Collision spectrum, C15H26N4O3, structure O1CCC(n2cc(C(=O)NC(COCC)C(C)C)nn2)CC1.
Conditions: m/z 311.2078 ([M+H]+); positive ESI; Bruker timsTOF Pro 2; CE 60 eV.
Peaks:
70.066:8[C4H8N+] 77.039:11 80.050:25[C5H6N+] 82.053:12 85.065:44[C5H9O+] 86.097:17[C5H12N+] 93.058:13[C6H7N+] 94.065:34[C6H8N+] 95.061:17 96.019:100[C3H2N3O+] 96.081:11[C6H10N+] 108.081:13 110.060:7[C6H8NO+] 112.039:9[C5H6NO2+] 122.060:10[C7H8NO+] 153.102:16
